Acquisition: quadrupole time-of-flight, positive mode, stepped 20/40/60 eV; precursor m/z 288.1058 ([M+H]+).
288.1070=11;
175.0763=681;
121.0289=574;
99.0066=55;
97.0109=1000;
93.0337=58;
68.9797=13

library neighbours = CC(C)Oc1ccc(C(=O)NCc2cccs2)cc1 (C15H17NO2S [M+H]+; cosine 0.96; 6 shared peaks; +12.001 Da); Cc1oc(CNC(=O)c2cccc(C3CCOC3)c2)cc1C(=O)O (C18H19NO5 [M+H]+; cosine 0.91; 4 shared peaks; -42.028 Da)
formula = C16H17NO2S
fragments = 175.0763 C11H11O2+, 121.0289 C7H5O2+, 97.0109 C5H5S+, 93.0337 C6H5O+
rdbe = 9
smiles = O=C(NCc1cccs1)c1ccc(OCC2CC2)cc1
